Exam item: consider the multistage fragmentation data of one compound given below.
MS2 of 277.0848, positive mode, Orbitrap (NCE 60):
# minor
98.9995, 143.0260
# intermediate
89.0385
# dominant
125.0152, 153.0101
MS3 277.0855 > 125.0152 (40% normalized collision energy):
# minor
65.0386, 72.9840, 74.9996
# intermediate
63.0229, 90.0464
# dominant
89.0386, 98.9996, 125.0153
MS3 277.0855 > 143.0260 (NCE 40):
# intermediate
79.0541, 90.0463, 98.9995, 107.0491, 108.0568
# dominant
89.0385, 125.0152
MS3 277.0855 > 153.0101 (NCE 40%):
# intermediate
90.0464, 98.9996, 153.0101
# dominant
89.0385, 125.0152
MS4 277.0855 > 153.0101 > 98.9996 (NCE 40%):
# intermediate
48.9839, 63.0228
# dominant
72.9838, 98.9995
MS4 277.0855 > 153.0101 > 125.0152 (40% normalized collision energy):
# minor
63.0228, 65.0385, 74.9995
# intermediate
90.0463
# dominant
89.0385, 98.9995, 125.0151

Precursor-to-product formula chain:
C13H14ClN4O+ -(C6H8N4O)-> C7H6Cl+
C13H14ClN4O+ -(C5H8N4)-> C8H6ClO+ -(C3H2O)-> C5H4Cl+
C13H14ClN4O+ -(C5H8N4)-> C8H6ClO+ -(CO)-> C7H6Cl+
ADDUCT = [M+H]+
FORMULA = C13H13ClN4O
SMILES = Cc1cccc(C(=O)N2CCn3cnnc3C2)c1Cl
